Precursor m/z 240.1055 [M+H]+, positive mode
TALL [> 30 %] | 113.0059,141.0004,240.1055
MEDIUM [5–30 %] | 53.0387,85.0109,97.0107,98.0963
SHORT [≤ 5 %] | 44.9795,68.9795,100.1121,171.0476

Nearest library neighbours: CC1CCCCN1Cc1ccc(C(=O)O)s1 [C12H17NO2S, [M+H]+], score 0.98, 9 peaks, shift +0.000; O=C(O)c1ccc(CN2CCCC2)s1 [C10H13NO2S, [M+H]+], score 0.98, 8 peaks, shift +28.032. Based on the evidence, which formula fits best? C12H17NO2S. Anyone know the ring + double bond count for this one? 5. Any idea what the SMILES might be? CC1CCCN(Cc2ccc(C(=O)O)s2)C1. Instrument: Orbitrap ID-X. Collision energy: stepped or merged NCE 20/30/60.
